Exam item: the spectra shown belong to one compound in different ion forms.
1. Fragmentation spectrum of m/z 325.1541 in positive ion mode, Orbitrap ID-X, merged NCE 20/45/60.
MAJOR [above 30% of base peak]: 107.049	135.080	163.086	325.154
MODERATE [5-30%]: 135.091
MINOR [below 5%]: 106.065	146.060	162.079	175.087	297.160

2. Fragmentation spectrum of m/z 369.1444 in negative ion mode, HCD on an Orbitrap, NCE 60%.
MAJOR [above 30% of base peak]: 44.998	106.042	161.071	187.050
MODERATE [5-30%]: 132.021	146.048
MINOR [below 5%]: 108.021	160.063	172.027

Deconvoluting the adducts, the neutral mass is 324.1468 from 325.1541 as [M+H]+; 324.1462 from 369.1444 as [M+HCOO]-.
Question: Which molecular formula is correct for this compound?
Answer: C19H20N2O3
Question: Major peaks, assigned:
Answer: from the [M+HCOO]- precursor, 187.050 C10H7N2O2-, 161.071 C9H9N2O-, 146.048 C8H6N2O-, 132.021 C8H4O2-, 106.042 C7H6O-
Question: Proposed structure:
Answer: CCOc1ccc(CC(=O)Nc2ccc3c(c2)CC(=O)N3C)cc1
